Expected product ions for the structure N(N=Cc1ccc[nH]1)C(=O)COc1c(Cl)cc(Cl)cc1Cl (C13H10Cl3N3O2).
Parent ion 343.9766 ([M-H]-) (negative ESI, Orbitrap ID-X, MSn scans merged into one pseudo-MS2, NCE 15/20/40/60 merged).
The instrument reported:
194.917/100
179.028/5
164.005/4
